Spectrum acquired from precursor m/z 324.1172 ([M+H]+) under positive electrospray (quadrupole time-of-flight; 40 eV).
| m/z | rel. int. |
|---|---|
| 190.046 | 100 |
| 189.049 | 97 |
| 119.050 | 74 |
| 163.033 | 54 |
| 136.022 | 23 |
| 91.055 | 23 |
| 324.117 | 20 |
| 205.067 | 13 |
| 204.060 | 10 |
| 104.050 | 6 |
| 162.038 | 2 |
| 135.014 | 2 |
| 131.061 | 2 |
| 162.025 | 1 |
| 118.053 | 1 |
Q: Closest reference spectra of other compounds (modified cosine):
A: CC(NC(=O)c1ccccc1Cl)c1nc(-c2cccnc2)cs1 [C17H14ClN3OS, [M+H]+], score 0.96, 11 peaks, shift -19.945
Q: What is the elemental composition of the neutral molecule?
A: C18H17N3OS
Q: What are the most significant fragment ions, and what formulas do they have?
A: 204.060 C10H10N3S+; 189.049 C10H9N2S+; 163.033 C8H7N2S+; 119.050 C8H7O+; 104.050 C7H6N+; 91.055 C7H7+
Q: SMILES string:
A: Cc1cccc(C(=O)NC(C)c2nc(-c3cccnc3)cs2)c1
